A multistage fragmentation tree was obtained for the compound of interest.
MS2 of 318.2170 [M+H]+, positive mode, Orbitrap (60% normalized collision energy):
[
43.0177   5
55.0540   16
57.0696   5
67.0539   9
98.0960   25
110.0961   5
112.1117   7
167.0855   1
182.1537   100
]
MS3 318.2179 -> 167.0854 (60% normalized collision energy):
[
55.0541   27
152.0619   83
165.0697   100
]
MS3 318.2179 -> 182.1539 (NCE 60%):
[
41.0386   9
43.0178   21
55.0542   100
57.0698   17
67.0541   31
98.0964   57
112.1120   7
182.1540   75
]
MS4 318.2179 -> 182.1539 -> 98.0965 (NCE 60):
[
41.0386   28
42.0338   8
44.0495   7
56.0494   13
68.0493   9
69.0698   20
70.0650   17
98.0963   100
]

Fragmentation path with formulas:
C18H28N3O2+ -(C7H8N2O)-> C11H20NO+ -(C5H8O)-> C6H12N+
Formula: C18H27N3O2
Smiles: c1nc(OCC2CCN(CC3CCOC3)CC2)cc(C2CC2)n1
